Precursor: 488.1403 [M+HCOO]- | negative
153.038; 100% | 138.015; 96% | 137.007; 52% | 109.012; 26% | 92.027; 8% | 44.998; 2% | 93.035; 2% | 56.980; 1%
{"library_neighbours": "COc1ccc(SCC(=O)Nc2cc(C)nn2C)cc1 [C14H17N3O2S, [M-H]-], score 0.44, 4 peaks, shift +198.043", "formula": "C24H21N5O2S", "fragments": "153.038 C8H9OS-; 138.015 C7H6OS-; 137.007 C7H5OS-", "groups": "methoxy, thioether, benzene ring, indole, pyrimidine", "smiles": "COc1cccc(CSc2nc3nccnc3c(=O)n2CCc2c[nH]c3ccccc23)c1", "name": "3-[2-(1H-INDOL-3-YL)ETHYL]-2-[(3-METHOXYBENZYL)SULFANYL]-4(3H)-PTERIDINONE", "instrument": "Orbitrap ID-X, MSn scans merged into one pseudo-MS2", "collision_energy": "stepped or merged NCE 15/20/40/60"}
